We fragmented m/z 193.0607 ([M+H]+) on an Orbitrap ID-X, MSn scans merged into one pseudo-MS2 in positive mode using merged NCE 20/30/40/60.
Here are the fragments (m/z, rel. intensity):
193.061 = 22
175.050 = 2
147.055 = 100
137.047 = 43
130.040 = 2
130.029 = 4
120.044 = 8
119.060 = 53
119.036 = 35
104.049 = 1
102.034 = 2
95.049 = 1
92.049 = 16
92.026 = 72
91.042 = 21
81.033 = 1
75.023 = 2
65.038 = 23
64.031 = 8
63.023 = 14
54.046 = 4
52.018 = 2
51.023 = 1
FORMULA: C9H8N2O3
SMILES: O=C(O)Cn1[nH]c2ccccc2c1=O
